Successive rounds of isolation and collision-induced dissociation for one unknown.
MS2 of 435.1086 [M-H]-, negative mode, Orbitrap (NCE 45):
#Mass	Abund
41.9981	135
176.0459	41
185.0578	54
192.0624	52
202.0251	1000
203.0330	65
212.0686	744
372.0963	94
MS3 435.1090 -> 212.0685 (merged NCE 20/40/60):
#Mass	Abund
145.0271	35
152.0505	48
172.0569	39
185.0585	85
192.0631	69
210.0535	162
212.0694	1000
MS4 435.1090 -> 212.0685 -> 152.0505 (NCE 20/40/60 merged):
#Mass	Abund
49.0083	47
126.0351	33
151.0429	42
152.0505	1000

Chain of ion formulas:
C20H15F4N4O3- -(C9H6FN3O3)-> C11H9F3N- -(F3H3)-> C11H6N-
Molecular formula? C20H16F4N4O3. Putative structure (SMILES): Cc1cc(C(=O)N2CCC(F)(c3cccc(C(F)(F)F)c3)C2)nc2[nH]c(=O)[nH]c(=O)c12.
